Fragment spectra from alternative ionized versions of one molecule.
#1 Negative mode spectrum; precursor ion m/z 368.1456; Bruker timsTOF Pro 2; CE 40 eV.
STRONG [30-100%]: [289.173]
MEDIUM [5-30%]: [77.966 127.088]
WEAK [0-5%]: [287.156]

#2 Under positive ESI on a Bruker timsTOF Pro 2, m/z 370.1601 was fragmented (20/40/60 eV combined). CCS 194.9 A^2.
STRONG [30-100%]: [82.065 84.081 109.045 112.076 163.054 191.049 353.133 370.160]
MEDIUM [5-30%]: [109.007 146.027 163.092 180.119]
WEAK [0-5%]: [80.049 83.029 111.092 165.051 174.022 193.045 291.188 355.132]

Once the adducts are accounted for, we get 369.1529 from 368.1456 as [M-H]-; 369.1528 from 370.1601 as [M+H]+.
From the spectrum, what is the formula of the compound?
C17H24FN3O3S
What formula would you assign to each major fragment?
from the [M-H]- precursor, 289.173 C17H22FN2O-, 287.156 C17H20FN2O-, 127.088 C6H11N2O-, 77.966 NO2S-
Structure, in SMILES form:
NS(=O)(=O)N1CCC(C(=O)NC2CCC(c3ccc(F)cc3)C2)CC1
